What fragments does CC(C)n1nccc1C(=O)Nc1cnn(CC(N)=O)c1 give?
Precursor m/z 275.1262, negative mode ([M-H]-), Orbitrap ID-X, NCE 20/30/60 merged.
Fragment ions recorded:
m/z:
41.9981, 67.0296, 81.0327, 82.0657, 95.0246, 108.0198, 165.0412, 205.1088, 217.0963, 232.1198, 233.0787, 275.1257
rel_int:
27, 37, 3, 4, 3, 6, 37, 3, 6, 2, 18, 100
